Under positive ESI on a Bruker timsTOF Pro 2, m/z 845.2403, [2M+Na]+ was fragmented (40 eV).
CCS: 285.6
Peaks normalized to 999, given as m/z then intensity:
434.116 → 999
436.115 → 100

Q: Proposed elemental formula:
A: C21H21N3O4S
Q: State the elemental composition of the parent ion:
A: C42H42N6NaO8S2+
